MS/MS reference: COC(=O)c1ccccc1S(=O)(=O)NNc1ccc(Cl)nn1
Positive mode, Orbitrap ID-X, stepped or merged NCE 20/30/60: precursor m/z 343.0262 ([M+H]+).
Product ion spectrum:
strong (>30%): 143.0120 144.0197 183.0112 199.0062
medium (5-30%): 52.0180 72.9836 87.9946 153.0001
